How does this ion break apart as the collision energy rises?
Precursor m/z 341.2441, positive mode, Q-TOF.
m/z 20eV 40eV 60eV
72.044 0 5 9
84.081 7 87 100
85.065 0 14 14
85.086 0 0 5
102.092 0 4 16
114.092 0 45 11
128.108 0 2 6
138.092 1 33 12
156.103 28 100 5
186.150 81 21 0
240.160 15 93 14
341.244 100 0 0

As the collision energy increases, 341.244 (C18H33N2O4+) gives way to 84.081 (C5H10N+) as the dominant ion.
1. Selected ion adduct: [M+H]+
2. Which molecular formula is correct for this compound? C18H32N2O4
3. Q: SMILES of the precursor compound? C1CC(OCC2CCCO2)CCN1C(=O)CCNC(=O)C(C)(C)C
4. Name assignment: 2,2-dimethyl-N-(3-oxo-3-{4-[(oxolan-2-yl)methoxy]piperidin-1-yl}propyl)propanamide
